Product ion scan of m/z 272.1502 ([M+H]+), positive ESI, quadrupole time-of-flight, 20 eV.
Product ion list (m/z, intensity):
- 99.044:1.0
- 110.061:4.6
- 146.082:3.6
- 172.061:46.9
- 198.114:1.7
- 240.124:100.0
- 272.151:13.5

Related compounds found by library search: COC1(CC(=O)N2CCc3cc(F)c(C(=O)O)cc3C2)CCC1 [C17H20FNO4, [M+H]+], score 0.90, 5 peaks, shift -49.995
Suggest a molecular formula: C13H21NO5
Proposed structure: COC1(CC(=O)N2CCC(O)(C(=O)O)CC2)CCC1
